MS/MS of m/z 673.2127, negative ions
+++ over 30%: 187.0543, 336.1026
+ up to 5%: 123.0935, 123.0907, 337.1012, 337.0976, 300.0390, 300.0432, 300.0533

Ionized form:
[2M-H]-
Formula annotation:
C15H19N3O4S
Tentative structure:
n1(CC(C)C)cnc(S(=O)(=O)Nc2ccc(CC(=O)O)cc2)c1
Title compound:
2-{4-[1-(2-methylpropyl)-1H-imidazole-4-sulfonamido]phenyl}acetic acid
Instrument:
Bruker timsTOF Pro 2
Which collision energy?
stepped 20/40/60 eV
CCS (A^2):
240.2
